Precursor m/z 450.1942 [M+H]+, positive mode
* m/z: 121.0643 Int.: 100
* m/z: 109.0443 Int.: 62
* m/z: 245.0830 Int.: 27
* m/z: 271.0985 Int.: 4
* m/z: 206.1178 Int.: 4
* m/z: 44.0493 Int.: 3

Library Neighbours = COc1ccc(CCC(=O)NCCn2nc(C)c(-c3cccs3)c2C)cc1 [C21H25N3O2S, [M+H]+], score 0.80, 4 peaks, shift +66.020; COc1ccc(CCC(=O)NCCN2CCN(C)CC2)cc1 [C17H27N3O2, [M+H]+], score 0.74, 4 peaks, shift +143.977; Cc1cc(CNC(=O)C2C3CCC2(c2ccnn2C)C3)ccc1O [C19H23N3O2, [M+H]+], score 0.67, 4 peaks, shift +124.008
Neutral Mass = 449.1863
Candidate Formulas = C21H33F2NO3S2 (-0.2 ppm), C19H27F4N5OS (-0.7 ppm), C19H33ClF4NO2P (-1.0 ppm), C24H24FN5O3 (+1.3 ppm); 87 CHNOPSFCl formulas within 5 ppm
Formula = C24H24FN5O3
Diagnostic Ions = 121.0643 = methoxybenzyl; 109.0443 = fluorobenzyl
Groups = amide, methoxy, benzene ring, pyrazole, pyrimidine, aryl fluoride
Smiles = COc1ccc(CCC(=O)NCCn2ncc3c(=O)n(Cc4ccccc4F)cnc32)cc1
Instrument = Orbitrap ID-X
Collision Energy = NCE 60
